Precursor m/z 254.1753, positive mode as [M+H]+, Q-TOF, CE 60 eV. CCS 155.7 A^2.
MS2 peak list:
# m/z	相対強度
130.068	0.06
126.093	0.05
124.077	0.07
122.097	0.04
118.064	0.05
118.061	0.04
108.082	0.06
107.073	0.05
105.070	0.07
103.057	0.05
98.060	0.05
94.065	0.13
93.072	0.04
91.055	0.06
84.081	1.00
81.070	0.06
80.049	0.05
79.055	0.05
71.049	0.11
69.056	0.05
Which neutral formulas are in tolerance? C14H23NO3 (+0.9 ppm), C7H23N7OS (-1.8 ppm), C8H24N5O2P (+5.0 ppm), C7H20FN7O2 (+7.0 ppm), C12H20FN5 (-8.9 ppm); 8 CHNOPSFCl formulas within 10 ppm. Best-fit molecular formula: C14H23NO3. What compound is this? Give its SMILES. O=C(N1CCCC(OCC2CC2)C1)C1(O)CCC1. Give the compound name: 1-[3-(cyclopropylmethoxy)piperidine-1-carbonyl]cyclobutan-1-ol.
